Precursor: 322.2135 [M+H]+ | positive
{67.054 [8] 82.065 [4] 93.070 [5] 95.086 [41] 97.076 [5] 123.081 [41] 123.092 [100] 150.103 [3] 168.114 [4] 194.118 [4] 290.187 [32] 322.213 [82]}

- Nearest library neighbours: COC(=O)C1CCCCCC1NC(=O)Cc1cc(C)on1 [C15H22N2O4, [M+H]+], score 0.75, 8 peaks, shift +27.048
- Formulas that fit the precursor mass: C17H27N3O3 (+3.1 ppm), C10H24FN9O2 (+7.9 ppm), C12H25F2N7O (-8.2 ppm); 15 CHNOPSFCl formulas within 10 ppm
- What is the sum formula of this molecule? C17H27N3O3
- RDBE: 6
- What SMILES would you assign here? COC(=O)C1CCCCCC1NC(=O)C(C)n1nc(C)cc1C
- Instrument: Bruker timsTOF Pro 2
- Energy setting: stepped 20/40/60 eV
- CCS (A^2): 181.2
